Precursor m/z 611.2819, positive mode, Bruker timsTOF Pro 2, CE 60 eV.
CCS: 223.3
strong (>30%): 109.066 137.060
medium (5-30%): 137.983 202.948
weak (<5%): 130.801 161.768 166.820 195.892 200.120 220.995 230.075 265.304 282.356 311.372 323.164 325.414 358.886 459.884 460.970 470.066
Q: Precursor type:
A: [2M+H]+
Q: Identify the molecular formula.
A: C15H19N3O4
Q: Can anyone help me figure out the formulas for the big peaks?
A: 137.060 C8H9O2+; 109.066 C7H9O+
Q: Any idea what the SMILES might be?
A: o1c(C2CCCN(C(=O)c3ccoc3CCC)C2)n[nH]c1=O
